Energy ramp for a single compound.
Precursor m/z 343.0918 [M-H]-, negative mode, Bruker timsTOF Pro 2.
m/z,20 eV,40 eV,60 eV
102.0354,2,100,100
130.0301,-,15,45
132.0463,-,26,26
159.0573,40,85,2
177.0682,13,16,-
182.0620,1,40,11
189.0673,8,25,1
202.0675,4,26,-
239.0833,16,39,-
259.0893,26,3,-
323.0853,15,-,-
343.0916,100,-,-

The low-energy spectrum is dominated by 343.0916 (C15H14F3N2O4-), the high-energy spectrum by 102.0354 (C7H4N-).
Formula: C15H15F3N2O4
Smiles: CNC(=O)c1cccc(C(=O)N2CC(C(=O)O)C(C(F)(F)F)C2)c1
